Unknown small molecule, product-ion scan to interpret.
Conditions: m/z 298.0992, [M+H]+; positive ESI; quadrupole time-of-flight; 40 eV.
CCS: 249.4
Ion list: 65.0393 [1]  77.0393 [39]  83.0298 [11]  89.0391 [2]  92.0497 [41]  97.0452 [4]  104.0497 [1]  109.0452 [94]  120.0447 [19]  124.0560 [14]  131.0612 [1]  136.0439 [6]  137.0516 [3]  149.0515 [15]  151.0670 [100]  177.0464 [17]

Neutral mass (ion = [M+H]+): 298.0992 - 1.0073 = 297.0919 Da.
36 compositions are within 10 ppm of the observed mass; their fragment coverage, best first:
C16H12FN3O2 +1.9 ppm, 100%
C13H13F2N3O3 -1.9 ppm, 100%
C11H13ClFN7 +4.8 ppm, 100%
C16H12FN3O2 and C13H13F2N3O3 explain the fragments about equally well. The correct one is C16H12FN3O2 (+1.9 ppm, RDBE 12).
Can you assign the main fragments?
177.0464 C9H6FN2O+, loss of C7H7NO
151.0670 C8H8FN2+, loss of C8H5NO2
149.0515 C8H6FN2+, loss of C8H7NO2
137.0516 C7H6FN2+, loss of C9H7NO2
136.0439 C7H5FN2+, loss of C9H8NO2
120.0447 C7H6NO+, loss of C9H7FN2O
109.0452 C7H6F+, loss of C9H7N3O2; fluorobenzyl
97.0452 C6H6F+, loss of C10H7N3O2
92.0497 C6H6N+, loss of C10H7FN2O2
Suggested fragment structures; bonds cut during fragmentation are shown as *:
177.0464 *c1nc(-c2ccc(C)c(F)c2)no1
120.0447 *C(=O)Nc1ccccc1
109.0452 *c1ccc(C)c(F)c1
97.0452 *c1ccc(*)c(F)c1
Identified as Cc1ccc(-c2noc(C(=O)Nc3ccccc3)n2)cc1F (molecular formula C16H12FN3O2).
